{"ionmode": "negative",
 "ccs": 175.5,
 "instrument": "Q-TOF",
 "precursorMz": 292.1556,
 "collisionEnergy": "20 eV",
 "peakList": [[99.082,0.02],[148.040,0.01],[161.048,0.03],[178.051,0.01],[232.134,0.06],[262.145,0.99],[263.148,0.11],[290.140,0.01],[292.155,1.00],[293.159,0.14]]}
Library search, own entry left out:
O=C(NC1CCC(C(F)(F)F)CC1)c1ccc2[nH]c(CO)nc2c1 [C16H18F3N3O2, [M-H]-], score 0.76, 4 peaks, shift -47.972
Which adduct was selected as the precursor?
[M-H]-
Formula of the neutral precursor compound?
C16H23NO4
Can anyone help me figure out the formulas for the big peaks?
262.145 C15H20NO3-; 232.134 C14H18NO2-
Translate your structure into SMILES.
CCC(CC)(CO)CNC(=O)c1ccc2c(c1)COCO2
